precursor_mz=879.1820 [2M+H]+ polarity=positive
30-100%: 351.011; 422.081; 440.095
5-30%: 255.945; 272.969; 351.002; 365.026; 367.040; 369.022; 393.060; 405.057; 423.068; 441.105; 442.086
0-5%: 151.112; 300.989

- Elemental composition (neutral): C20H23Cl2N3O2S
- Key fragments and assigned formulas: 151.112 C10H15O+
- SMILES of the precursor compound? NC1CCOC(C2CCCN(C(=O)c3csc(-c4ccc(Cl)cc4Cl)n3)C2)C1
- What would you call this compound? 2-{1-[2-(2,4-dichlorophenyl)-1,3-thiazole-4-carbonyl]piperidin-3-yl}oxan-4-amine
- Instrument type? Bruker timsTOF Pro 2
- Collision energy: 60 eV
- CCS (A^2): 269.5
